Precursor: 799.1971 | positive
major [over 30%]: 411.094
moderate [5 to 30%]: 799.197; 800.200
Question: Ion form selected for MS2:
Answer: [2M+Na]+
Question: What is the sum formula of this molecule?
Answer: C20H15F3N2O3
Question: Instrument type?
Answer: Bruker timsTOF Pro 2
Question: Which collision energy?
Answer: 20 eV
Question: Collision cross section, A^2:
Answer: 277.7
